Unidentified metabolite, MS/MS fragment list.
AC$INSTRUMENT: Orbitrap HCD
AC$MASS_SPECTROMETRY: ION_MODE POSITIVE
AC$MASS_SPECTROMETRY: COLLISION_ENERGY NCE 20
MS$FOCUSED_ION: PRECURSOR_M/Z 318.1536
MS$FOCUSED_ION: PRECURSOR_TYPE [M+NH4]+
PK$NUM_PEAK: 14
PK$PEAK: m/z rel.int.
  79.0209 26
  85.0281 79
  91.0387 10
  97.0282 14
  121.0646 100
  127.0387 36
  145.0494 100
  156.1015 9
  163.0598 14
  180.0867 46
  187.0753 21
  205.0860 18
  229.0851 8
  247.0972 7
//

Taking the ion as [M+NH4]+, the neutral mass is 318.1536 - 18.0338 = 300.1198 Da.
Mass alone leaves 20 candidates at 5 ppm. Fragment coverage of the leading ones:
C15H21FO3S +0.8 ppm, 56%
C14H20O7 -3.8 ppm, 84%
C9H17N8O2P -4.8 ppm, 60%
Anyone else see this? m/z 145.0494 fits C6H9O4+ from C14H20O7 but nothing from C9H17N8O2P.
Top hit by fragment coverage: C14H20O7 [-3.8 ppm, RDBE 5]
Peak-by-peak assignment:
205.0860 C12H13O3+, loss of C2H11NO4
187.0753 C12H11O2+, loss of C2H13NO5
163.0598 C6H11O5+, loss of C8H13NO2
145.0494 C6H9O4+, loss of C8H15NO3
127.0387 C6H7O3+, loss of C8H17NO4
121.0646 C8H9O+, loss of C6H15NO6
97.0282 C5H5O2+, loss of C9H19NO5
91.0387 C3H7O3+, loss of C11H17NO4
85.0281 C4H5O2+, loss of C10H19NO5
Likely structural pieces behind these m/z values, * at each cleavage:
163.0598 *C1OC(CO)C(O)C(O)C1O
121.0646 *c1ccc(CCO)cc1
Conclusion: Icariside D2, C14H20O7, OCCc1ccc(OC2OC(CO)C(O)C(O)C2O)cc1.
Biosynthetic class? Shikimates and Phenylpropanoids; Phenylethanoids (C6-C2); Phenylethanoids
